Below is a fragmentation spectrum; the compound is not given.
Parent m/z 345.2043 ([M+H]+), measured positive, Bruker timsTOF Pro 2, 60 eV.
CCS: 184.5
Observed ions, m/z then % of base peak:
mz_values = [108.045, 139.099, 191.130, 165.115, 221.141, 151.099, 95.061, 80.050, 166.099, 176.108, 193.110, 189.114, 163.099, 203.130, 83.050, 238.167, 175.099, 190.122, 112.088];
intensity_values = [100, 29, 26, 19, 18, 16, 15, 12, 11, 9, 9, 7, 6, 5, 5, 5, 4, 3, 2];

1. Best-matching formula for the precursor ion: C17H25N6O2+
2. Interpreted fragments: 191.130 C10H15N4+, 139.099 C6H11N4+, 108.045 C6H6NO+
3. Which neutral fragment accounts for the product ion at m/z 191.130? C7H10N2O2
4. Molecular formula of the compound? C17H24N6O2
5. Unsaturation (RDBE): 9
6. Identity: N-[(3S,4S)-3-{[6-(dimethylamino)pyrimidin-4-yl]amino}oxan-4-yl]-4-methyl-1H-pyrrole-3-carboxamide
7. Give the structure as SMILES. Cc1c[nH]cc1C(=O)NC1CCOCC1Nc1cc(N(C)C)ncn1
